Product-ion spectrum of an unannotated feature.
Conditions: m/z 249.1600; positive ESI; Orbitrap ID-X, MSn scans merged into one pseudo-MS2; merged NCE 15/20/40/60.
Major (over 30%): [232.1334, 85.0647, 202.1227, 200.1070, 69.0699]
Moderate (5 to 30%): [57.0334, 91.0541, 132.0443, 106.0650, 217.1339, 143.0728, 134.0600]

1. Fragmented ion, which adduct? [M+H]+
2. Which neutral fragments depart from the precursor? H3N (ammonia) to 232.1334
3. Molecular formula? C14H20N2O2
4. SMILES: COC1(CC(=O)Nc2cccc(CN)c2)CCC1
